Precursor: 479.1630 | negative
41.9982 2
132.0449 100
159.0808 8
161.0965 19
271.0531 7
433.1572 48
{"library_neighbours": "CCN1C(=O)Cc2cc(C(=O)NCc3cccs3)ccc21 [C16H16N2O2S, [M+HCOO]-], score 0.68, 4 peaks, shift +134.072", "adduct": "[M+HCOO]-", "neutral_mass": "434.1664", "formula": "C25H26N2O3S", "fragments": "433.1572 C25H25N2O3S-, 271.0531 C14H11N2O2S-, 161.0965 C11H13O-, 159.0808 C11H11O-, 132.0449 C8H6NO-", "rdbe": "14", "groups": "amide; benzene ring; thiophene", "smiles": "c1ccccc1C1(C(=O)Nc2ccc(CC(=O)NCc3cccs3)cc2)CCOCC1", "instrument": "Orbitrap ID-X, MSn scans merged into one pseudo-MS2", "collision_energy": "merged NCE 15/20/40/60"}
